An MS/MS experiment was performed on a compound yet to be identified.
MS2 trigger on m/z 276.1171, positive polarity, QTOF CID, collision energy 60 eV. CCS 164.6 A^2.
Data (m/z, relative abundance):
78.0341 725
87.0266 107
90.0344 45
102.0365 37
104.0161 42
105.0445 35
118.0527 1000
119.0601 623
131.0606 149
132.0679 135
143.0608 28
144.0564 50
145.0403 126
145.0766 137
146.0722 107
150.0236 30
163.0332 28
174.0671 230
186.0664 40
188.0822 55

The [M+H]+ assignment implies a neutral mass of 276.1171 - 1.0073 = 275.1098 Da.
A 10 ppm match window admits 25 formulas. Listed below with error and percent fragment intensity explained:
C11H18FN3O2S -2.0 ppm, 95%
C14H17N3OS +2.1 ppm, 100%
C9H12F3N7 -2.9 ppm, 79%
C11H15F2N3O3 +6.1 ppm, 89%
C7H14FN9S +7.8 ppm, 91%
The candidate C14H17N3OS wins on explained fragment intensity; error +2.1 ppm, RDBE 8.
Annotated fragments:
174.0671 C9H8N3O+, loss of C5H10S
145.0403 C8H5N2O+, loss of C6H13NS
119.0601 C7H7N2+, loss of C7H11NOS
118.0527 C7H6N2+, loss of C7H12NOS
78.0341 C5H4N+, loss of C9H14N2OS
Parts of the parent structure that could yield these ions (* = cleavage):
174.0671 *CN(*)C(=O)c1cnc2ccccn12
145.0403 *C(=O)c1cnc2ccccn12
119.0601 *c1cnc2ccccn12
118.0527 *c1cnc2ccccn12
The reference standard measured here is 4-{imidazo[1,2-a]pyridine-3-carbonyl}-2,3-dimethylthiomorpholine, C14H17N3OS, CC1SCCN(C(=O)c2cnc3ccccn23)C1C.
Remember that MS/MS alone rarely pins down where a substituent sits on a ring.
